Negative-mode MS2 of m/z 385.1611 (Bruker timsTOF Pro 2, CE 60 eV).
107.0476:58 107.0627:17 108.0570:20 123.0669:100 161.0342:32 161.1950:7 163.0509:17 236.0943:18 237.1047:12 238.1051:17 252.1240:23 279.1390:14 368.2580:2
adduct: [M+HCOO]-
formula: C15H19F3N6
precursor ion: C16H20F3N6O2-
fragments: 252.1240 C14H14N5-; 161.0342 C6H4F3N2-; 123.0669 C5H7N4-
smiles: Cn1cc(C(F)(F)F)nc1C1CCCN(Cc2nccc(N)n2)C1
